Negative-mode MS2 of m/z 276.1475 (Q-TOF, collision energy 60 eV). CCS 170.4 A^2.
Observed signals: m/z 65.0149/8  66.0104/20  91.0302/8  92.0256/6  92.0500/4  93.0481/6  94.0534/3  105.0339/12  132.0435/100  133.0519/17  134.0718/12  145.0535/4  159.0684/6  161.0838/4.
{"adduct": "[M-H]-", "formula": "C13H19N5O2", "smiles": "c1(N(CCC)CC(=O)O)cc(CCC)nc2ncnn12"}
